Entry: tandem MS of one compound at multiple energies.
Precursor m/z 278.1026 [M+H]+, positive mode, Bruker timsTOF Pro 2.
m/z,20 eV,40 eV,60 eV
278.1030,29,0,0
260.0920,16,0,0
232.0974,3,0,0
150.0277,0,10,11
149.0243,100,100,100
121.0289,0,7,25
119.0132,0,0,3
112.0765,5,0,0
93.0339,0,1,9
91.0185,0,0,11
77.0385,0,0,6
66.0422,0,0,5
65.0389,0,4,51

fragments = 260.0920 C14H14NO4+, 149.0243 C8H5O3+, 121.0289 C7H5O2+, 91.0185 C6H3O+, 65.0389 C5H5+
formula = C14H15NO5
name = 1-(1,3-dioxaindane-4-carbonyl)piperidine-3-carboxylic acid
smiles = C(=O)(c1cccc2c1OCO2)N1CCCC(C(=O)O)C1
